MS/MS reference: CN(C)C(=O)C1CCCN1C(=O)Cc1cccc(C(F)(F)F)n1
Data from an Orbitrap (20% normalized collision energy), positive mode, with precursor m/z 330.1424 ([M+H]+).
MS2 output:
> 30 %:
70.0650 257.0896
5–30 %:
143.1178 188.0317 285.0847
